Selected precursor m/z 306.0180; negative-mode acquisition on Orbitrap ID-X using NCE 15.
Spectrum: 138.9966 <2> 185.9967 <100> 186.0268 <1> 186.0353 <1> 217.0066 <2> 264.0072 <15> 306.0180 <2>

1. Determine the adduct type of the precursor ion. [M-H]-
2. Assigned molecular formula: C12H9N3O5S
3. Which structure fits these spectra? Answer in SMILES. CC(=O)Oc1ccccc1C(=O)Nc1ncc([N+](=O)[O-])s1
4. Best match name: Nitazoxanide
